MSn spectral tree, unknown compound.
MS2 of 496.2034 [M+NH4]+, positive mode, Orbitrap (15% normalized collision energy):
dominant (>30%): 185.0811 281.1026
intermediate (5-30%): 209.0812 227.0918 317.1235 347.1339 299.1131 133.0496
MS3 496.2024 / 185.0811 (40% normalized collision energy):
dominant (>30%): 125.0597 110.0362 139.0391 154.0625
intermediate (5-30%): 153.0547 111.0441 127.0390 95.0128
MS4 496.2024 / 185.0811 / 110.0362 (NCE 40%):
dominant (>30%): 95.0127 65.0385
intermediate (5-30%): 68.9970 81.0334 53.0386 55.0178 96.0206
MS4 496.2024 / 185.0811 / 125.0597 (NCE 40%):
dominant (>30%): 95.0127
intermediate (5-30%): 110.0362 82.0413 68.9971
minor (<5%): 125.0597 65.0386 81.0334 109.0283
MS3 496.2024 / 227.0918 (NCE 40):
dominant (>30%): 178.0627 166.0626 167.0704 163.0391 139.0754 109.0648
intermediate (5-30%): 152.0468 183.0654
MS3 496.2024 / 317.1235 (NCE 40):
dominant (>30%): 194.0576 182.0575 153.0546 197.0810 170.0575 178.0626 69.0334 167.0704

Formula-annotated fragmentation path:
C20H34NO13+, minus C11H21NO9 gives C9H13O4+, minus C3H7O2 gives C6H6O2+
C20H34NO13+, minus C11H21NO9 gives C9H13O4+, minus C2H4O2 gives C7H9O2+
C20H34NO13+, minus C9H19NO8 gives C11H15O5+
C20H34NO13+, minus C6H13NO5 gives C14H21O8+
- What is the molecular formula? C20H30O13
- Which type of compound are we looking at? Carbohydrates and carbohydrate conjugates
- 2D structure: C(O)C1(O)COC(OCC2OC(Oc3cc(OC)c(OC)c(OC)c3)C(O)C(O)C2O)C1O
- Name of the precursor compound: Kelampayoside A
